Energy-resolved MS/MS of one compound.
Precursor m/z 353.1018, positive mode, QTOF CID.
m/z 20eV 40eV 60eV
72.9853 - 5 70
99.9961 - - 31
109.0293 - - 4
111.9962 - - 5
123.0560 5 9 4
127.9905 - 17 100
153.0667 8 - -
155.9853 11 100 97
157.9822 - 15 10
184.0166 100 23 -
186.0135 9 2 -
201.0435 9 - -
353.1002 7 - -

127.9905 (C5H3ClNO+) becomes the base peak at high energy, while 184.0166 (C8H7ClNO2+) holds that role at low energy.
What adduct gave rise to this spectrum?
[M+H]+
Composition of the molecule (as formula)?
C15H17ClN4O4
Proper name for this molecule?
5-chloro-6-ethoxy-N-[4-(1,2,4-oxadiazol-3-yl)oxan-4-yl]pyridine-3-carboxamide
Enter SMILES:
CCOc1ncc(C(=O)NC2(c3ncon3)CCOCC2)cc1Cl
